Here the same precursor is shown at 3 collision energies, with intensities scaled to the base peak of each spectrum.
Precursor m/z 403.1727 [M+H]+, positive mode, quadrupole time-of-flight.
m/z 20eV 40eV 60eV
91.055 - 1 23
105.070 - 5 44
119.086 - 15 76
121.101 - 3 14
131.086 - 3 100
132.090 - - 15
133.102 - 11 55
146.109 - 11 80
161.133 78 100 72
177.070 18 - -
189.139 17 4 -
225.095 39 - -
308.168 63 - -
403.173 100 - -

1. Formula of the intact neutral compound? C18H30N2O4S2
2. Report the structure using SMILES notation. Cc1cc(C(C)(C)C)cc(C)c1S(=O)(=O)N1CCC(NS(C)(=O)=O)CC1
